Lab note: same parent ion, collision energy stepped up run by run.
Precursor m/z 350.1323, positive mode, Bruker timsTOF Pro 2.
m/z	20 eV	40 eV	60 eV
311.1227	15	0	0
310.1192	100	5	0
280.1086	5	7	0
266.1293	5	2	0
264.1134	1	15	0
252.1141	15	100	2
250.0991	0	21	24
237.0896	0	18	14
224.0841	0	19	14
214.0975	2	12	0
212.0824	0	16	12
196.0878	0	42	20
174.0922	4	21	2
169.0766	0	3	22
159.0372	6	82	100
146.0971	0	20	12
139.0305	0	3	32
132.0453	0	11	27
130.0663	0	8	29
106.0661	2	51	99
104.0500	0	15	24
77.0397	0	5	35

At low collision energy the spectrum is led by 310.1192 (C17H16N3O3+); at high energy, 159.0372 (C6H5F2N2O+) takes over.
What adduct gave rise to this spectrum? [M+H]+. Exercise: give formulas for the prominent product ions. 310.1192 C17H16N3O3+, 264.1134 C16H14N3O+, 169.0766 C8H10FN2O+, 159.0372 C6H5F2N2O+, 139.0305 C6H4FN2O+, 104.0500 C7H6N+. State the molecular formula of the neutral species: C17H17F2N3O3. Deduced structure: Cn1ncc(C(=O)OCC2CC(=O)N(c3ccccc3)C2)c1C(F)F.
